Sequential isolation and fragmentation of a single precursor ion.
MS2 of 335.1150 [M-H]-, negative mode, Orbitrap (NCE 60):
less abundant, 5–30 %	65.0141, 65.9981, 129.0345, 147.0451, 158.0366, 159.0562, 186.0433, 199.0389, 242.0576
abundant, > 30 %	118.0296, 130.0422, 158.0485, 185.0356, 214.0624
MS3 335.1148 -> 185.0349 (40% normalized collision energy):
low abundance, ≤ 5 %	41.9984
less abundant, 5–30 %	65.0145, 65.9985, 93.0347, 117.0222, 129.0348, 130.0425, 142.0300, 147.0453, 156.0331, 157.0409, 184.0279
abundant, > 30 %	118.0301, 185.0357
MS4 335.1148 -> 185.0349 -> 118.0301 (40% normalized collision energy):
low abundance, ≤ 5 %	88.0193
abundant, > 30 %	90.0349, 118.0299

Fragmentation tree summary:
C18H15N4O3- -(C8H10N2O)-> C10H5N2O2- -(C3HNO)-> C7H4NO-
1. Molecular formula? C18H16N4O3
2. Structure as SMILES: c1(-c2[nH]ncc2C(=O)N(C)Cc2ccncc2)ccc2c(c1)OCO2
3. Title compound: 5-(1,3-dioxaindan-5-yl)-N-methyl-N-[(pyridin-4-yl)methyl]-1H-pyrazole-4-carboxamide
